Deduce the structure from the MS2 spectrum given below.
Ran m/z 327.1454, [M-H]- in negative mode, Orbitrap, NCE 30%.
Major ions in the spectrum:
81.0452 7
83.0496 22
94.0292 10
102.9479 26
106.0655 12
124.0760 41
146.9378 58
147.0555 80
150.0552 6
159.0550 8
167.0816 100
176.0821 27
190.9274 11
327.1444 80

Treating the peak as [M-H]- leaves a neutral of 327.1454 + 1.0073 = 328.1527 Da.
Formula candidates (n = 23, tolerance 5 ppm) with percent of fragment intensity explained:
C12H21ClN8O 0.0 ppm, 77%
C11H21N8O2P +0.5 ppm, 77%
C10H17FN10O2 +2.1 ppm, 77%
C17H20N4O3 -2.6 ppm, 77%
C10H20N10OS -4.7 ppm, 77%
Tie-break: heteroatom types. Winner C17H20N4O3 (-2.6 ppm, RDBE 10); runner-up C12H21ClN8O needs more element kinds.
Proposed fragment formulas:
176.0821 C9H10N3O-, loss of C8H9NO2
167.0816 C8H11N2O2-, loss of C9H8N2O
159.0550 C9H7N2O-, loss of C8H12N2O2
147.0555 C8H7N2O-, loss of C9H12N2O2
124.0760 C7H10NO-, loss of C10H9N3O2
106.0655 C7H8N-, loss of C10H11N3O3
94.0292 C5H4NO-, loss of C12H15N3O2
83.0496 C5H7O-, loss of C12H12N4O2
81.0452 C4H5N2-, loss of C13H14N2O3
Fragment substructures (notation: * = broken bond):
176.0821 *NCc1ccc(-c2ccnn2C)o1
167.0816 *NC(=O)CCc1c(C)noc1C
159.0550 *Cc1ccc(-c2ccnn2C)o1
147.0555 *c1ccc(-c2ccnn2C)o1
Candidate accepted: Cc1noc(C)c1CCC(=O)NCc1ccc(-c2ccnn2C)o1, C17H20N4O3.
